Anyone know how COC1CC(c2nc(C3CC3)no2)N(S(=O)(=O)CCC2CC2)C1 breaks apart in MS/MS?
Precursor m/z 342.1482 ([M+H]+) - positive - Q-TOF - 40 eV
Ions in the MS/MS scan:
dominant (over 30%):
136.113	100.077 [C5H10NO+]	68.051 [C4H6N+]
intermediate (5 to 30%):
232.101 [C10H18NO3S+]	200.075 [C9H14NO2S+]	168.139	140.108	133.032 [C5H9O2S+]	80.051 [C5H6N+]	69.071 [C5H9+]
minor (up to 5%):
164.038 [C5H10NO3S+]
